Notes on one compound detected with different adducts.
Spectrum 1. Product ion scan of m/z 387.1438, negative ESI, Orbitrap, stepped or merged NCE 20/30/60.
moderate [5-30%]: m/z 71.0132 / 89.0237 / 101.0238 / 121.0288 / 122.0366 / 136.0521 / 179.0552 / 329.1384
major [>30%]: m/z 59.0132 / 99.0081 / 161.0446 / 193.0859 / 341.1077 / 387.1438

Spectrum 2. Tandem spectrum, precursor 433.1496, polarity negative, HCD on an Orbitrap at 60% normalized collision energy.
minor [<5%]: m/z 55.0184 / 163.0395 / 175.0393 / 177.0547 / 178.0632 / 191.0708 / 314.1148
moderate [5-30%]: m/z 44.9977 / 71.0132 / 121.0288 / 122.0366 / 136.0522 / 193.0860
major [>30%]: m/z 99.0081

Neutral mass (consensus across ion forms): 388.1511 from 387.1438 as [M-H]-, 388.1514 from 433.1496 as [M+HCOO]-
FORMULA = C21H24O7
FRAGMENTS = from the [M+HCOO]- precursor, 193.0860 C11H13O3-; 136.0522 C8H8O2-; 122.0366 C7H6O2-; 99.0081 C4H3O3-; 44.9977 CHO2-
CLASS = Lignans, neolignans and related compounds > Furanoid lignans
NP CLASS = Shikimates and Phenylpropanoids / Lignans / Dibenzylbutyrolactone lignans
SMILES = C1(=O)OCC(Cc2ccc(OC)c(OC)c2)C1(O)Cc1ccc(O)c(OC)c1
NAME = Trachelogenin
